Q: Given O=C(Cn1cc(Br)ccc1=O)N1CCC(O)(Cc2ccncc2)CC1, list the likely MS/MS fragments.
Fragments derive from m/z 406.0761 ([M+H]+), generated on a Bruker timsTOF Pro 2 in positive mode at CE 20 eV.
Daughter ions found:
ion at 406.077, 23.9 <C18H21BrN3O3+>
ion at 388.066, 2.9 <C18H19BrN3O2+>
ion at 213.950, 100.0 <C7H5BrNO2+>
ion at 193.134, 87.2 <C11H17N2O+>
ion at 185.956, 4.4 <C6H5BrNO+>
ion at 175.124, 28.5 <C11H15N2+>
CCS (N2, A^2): 185.2
